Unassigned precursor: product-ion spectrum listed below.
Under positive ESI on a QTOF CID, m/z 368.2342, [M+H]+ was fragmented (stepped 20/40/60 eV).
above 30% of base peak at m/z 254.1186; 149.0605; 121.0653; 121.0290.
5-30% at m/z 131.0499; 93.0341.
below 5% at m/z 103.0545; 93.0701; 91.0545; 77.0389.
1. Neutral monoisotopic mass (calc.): 367.2260
2. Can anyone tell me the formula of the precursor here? C22H30N3O2+
3. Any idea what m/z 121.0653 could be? C8H9O+
4. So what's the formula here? C22H29N3O2
5. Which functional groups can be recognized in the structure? amide, tertiary amine, benzene ring, piperazine
6. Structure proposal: CCOc1ccccc1C(=O)Nc1ccc(CN2CCN(CC)CC2)cc1
